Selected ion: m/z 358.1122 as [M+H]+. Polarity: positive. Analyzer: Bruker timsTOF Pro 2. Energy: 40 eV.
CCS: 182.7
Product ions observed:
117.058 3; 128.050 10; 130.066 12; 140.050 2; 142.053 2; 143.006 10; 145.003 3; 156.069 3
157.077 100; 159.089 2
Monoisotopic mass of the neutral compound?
357.1044
Which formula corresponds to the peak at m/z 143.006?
C7H5ClF+
The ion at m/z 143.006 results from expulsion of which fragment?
C12H13N3O
What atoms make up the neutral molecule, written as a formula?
C19H17ClFN3O
Identify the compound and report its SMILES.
CN(Cc1cnn(-c2ccccc2)c1)C(=O)Cc1c(F)cccc1Cl
